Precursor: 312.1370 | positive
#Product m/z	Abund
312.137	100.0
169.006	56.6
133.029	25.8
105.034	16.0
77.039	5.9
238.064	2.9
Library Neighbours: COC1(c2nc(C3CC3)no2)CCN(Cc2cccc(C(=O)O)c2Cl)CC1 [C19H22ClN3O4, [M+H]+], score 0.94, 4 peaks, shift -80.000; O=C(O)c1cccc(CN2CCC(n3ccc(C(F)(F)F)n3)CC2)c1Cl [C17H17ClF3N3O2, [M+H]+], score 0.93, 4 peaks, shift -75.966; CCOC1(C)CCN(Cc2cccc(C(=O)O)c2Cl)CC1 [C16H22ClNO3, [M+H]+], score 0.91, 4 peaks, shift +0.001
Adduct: [M+H]+
Formula: C16H22ClNO3
Fragments: 169.006 C8H6ClO2+, 133.029 C8H5O2+, 105.034 C7H5O+
Diagnostic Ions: 105.034 = benzoyl, 77.039 = phenyl
Groups: carboxylic acid, tertiary amine, benzene ring, pyrrolidine, aryl chloride
Smiles: CC(C)COC1CCN(Cc2cccc(C(=O)O)c2Cl)C1
Name: 2-chloro-3-{[3-(2-methylpropoxy)pyrrolidin-1-yl]methyl}benzoic acid
Instrument: Bruker timsTOF Pro 2
Collision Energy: 20/40/60 eV combined
Ccs: 175.1
